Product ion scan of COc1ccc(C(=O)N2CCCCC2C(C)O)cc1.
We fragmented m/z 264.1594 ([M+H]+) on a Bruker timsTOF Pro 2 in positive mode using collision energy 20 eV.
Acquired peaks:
(112.1127,25.5) = C7H14N+, (135.0450,100.0) = C8H7O2+, (246.1492,32.0) = C15H20NO2+, (264.1601,18.3) = C15H22NO3+
